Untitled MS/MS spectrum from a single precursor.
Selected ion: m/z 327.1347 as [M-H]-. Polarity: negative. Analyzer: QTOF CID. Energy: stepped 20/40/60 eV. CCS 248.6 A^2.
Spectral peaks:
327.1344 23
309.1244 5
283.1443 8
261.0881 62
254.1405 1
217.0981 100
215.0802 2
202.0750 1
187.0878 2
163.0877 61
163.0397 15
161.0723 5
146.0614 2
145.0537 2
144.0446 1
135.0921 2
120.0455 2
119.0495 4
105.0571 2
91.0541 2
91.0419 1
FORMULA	C18H20N2O4
SMILES	CN(C)C(=O)c1cccc(NC(=O)C2C3C=CC(C3)C2C(=O)O)c1
